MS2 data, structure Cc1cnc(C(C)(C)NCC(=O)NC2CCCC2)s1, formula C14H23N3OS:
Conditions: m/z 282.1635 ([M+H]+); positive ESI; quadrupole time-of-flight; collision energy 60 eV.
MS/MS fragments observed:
[70.066,22]  [73.011,359]
[85.011,34]  [100.022,298]
[112.022,153]  [124.021,24]
[125.029,23]  [140.053,999]
CCS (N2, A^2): 169.9
